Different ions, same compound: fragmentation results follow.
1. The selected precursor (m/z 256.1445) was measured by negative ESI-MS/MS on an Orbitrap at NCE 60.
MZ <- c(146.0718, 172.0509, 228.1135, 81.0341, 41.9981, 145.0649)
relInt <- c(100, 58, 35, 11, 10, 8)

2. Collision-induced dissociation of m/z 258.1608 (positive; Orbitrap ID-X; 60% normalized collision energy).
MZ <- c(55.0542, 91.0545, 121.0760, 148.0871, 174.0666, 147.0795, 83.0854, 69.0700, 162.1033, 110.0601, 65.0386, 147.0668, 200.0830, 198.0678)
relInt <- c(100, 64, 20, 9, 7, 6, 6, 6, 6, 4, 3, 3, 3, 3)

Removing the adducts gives 257.1518 from 256.1445 as [M-H]-, 257.1535 from 258.1608 as [M+H]+.
Which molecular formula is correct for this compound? C15H19N3O
Formula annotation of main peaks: from the [M-H]- precursor, 228.1135 C13H14N3O-, 172.0509 C9H6N3O-, 146.0718 C8H8N3-, 81.0341 C5H5O-, 41.9981 CNO-
SMILES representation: C1CCC1C(C)C(=O)Nc1cnc2c(C)cccn12
